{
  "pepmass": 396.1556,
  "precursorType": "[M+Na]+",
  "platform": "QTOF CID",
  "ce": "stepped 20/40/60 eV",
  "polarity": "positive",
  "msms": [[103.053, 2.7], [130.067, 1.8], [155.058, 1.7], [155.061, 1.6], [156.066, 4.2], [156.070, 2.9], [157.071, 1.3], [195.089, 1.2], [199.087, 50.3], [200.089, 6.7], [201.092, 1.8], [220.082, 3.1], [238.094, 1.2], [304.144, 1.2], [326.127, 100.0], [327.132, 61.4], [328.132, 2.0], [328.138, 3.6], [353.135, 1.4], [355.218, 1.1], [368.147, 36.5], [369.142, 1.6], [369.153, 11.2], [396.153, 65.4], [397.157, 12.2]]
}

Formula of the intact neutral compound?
C20H19N7O
List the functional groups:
amide, benzene ring, pyrazole
Structure, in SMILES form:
Cc1ccc(-n2nc(C(=O)NC(c3ccccc3)c3nnn[nH]3)cc2C)cc1
